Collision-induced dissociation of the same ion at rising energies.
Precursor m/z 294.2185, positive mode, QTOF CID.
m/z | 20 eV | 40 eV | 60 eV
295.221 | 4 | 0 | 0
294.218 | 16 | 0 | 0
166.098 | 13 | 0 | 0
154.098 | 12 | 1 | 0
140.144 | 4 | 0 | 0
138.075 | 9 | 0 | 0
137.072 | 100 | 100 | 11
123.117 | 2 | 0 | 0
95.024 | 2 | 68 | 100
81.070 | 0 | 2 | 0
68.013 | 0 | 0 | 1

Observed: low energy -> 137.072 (C7H9N2O+) base peak; high energy -> 95.024 (C4H3N2O+) base peak.
1. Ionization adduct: [M+H]+
2. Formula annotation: C16H27N3O2
3. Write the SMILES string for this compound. CCCn1cc(C(=O)NCC2CCOC2C(C)(C)C)cn1
4. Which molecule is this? N-{[(2S,3R)-2-tert-butyloxolan-3-yl]methyl}-1-propyl-1H-pyrazole-4-carboxamide
